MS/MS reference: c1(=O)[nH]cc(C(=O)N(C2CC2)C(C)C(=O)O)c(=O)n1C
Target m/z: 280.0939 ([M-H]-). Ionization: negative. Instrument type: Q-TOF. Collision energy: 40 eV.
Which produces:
Large | 128.0718,125.0355,208.0726
Medium | 73.0292,124.0276,180.0415,181.0615
Small | 152.0218
